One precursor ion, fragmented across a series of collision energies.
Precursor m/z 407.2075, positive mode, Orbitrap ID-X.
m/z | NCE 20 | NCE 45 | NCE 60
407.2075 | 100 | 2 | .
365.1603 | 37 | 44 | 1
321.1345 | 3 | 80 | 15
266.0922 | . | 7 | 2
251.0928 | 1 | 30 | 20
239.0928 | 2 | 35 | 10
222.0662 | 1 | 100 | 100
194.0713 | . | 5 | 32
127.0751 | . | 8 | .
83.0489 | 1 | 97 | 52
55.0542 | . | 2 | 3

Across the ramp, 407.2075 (C23H27N4O3+) is the base peak at the low end and 222.0662 (C13H8N3O+) at the high end.
1. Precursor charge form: [M+H]+
2. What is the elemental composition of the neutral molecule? C23H26N4O3
3. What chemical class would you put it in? Organoheterocyclic compounds > Piperidines
4. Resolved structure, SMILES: c1(-c2nc3cccnc3n2C(C)C)cccc(C(=O)N2CCC3(CC2)OCCO3)c1
